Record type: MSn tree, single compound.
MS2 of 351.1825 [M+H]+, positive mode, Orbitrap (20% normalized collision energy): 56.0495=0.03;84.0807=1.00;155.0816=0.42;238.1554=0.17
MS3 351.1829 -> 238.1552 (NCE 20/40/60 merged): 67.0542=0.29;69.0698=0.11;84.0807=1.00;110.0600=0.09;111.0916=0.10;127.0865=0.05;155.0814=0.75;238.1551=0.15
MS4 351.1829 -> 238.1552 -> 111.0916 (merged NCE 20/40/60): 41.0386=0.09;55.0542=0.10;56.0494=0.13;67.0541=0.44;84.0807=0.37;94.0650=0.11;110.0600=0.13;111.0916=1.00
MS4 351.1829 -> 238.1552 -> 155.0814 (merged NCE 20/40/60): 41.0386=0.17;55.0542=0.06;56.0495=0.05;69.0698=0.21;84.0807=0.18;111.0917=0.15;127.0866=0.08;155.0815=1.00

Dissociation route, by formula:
C17H24FN4O3+ -(C5H4FNO)-> C12H20N3O2+ -(C6H9NO2)-> C6H11N2+
C17H24FN4O3+ -(C5H4FNO)-> C12H20N3O2+ -(C5H9N)-> C7H11N2O2+
Formula	C17H23FN4O3
Smiles	O=C1NCCCCC1NC(=O)N1CCC(Oc2ncccc2F)CC1
